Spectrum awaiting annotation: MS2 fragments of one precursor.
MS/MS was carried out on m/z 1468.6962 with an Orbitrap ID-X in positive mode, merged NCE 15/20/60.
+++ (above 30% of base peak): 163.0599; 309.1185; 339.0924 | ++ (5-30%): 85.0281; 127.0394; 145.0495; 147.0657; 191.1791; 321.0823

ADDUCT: [M+NH4]+
FORMULA: C68H106O33
GROUPS: carboxylic acid, ester, alcohol, glycoside
SMILES: CC=C(C)C(=O)OC1C(OC(C)=O)C23C(O)OC4(CCC5C6(C)CCC(OC7OC(C(=O)O)C(O)C(OC8OC(CO)C(O)C(O)C8OC8OC(C)C(O)C(O)C8OC8OCC(O)C(O)C8O)C7OC7OC(CO)C(O)C(O)C7O)C(C)(C)C6CCC5(C)C4(C)CC2OC(C)=O)C3CC1(C)C
